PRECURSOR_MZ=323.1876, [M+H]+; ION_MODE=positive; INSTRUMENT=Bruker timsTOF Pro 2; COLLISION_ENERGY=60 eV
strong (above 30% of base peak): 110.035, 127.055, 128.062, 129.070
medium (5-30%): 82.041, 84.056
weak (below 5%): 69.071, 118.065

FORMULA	C19H22N4O
PRECURSOR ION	C19H23N4O+
FRAGMENTS	129.070 C10H9+, 128.062 C10H8+, 127.055 C10H7+, 118.065 C8H8N+, 110.035 C4H4N3O+, 84.056 C3H6N3+, 82.041 C3H4N3+
SMILES	CC(C1CC1)n1cc(NC(=O)N2C3CCC2c2ccccc23)cn1
